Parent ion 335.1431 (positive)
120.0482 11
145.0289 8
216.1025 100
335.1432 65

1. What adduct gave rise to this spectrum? [M+H]+
2. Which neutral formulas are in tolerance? C17H22N2O3S (+2.1 ppm), C13H26F3O2PS (+4.5 ppm), C15H19FN6S (-5.3 ppm), C12H20F2N6OS (-8.7 ppm); 63 CHNOPSFCl formulas within 10 ppm
3. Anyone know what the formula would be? C17H22N2O3S
4. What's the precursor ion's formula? C17H23N2O3S+
5. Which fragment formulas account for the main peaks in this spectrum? 216.1025 C13H14NO2+, 145.0289 C9H5O2+, 120.0482 C4H10NOS+
6. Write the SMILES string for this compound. CC(C)(CNC(=O)c1cc2ccccc2o1)N1CCS(=O)CC1
7. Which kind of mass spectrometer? Bruker timsTOF Pro 2
8. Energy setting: 20 eV
9. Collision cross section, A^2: 181.9
